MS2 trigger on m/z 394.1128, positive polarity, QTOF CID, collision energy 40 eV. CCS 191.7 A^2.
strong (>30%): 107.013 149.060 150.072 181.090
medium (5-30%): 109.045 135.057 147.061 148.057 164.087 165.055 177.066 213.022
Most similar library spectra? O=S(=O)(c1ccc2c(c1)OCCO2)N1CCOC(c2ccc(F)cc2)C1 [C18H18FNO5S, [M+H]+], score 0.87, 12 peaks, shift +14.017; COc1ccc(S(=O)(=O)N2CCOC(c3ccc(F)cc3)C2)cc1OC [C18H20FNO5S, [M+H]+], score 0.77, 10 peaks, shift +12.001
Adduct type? [M+H]+
Give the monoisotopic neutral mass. 393.1046
Suggest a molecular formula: C19H20FNO5S
Anyone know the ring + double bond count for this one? 10
Identify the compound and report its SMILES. O=S(=O)(c1ccc2c(c1)OCCCO2)N1CCOC(c2ccc(F)cc2)C1
Which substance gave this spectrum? 4-(3,4-dihydro-2H-1,5-benzodioxepine-7-sulfonyl)-2-(4-fluorophenyl)morpholine
